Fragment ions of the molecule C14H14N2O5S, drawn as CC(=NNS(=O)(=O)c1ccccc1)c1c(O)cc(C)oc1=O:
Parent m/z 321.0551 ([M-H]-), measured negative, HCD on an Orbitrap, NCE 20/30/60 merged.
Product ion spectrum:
over 30%: 179.045 141.001 107.050. 5 to 30%: 321.054 123.044 93.034 81.034 63.962.
